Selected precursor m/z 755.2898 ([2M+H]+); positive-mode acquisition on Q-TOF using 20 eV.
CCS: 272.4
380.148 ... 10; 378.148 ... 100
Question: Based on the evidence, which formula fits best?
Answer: C18H23N3O4S
Question: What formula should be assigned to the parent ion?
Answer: C36H47N6O8S2+
